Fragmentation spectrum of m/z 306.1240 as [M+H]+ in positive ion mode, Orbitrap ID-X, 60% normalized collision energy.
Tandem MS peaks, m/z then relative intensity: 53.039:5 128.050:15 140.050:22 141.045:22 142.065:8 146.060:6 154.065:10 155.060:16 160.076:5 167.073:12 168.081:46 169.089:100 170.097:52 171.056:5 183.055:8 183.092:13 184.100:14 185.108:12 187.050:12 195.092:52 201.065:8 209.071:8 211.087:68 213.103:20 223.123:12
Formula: C18H15N3O2
Smiles: N(N=Cc1ccoc1)C(=O)c1cc(C2CC2)nc2ccccc12
Name: 2-cyclopropyl-N'-(3-furylmethylene)quinoline-4-carbohydrazide
